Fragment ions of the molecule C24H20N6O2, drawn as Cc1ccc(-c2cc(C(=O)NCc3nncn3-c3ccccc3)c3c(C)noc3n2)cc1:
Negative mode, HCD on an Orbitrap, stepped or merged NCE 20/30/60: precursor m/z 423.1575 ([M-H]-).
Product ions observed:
65.0028 / 0.06, 117.0455 / 0.74 <C7H5N2->, 153.0578 / 0.20, 154.0656 / 0.47, 171.0674 / 0.11 <C9H7N4->, 181.0526 / 0.11, 182.0608 / 1.00, 199.0623 / 0.25 <C10H7N4O->, 223.0876 / 0.22 <C14H11N2O->, 315.1139 / 0.15, 342.1244 / 0.58, 423.1574 / 0.59 <C24H19N6O2->
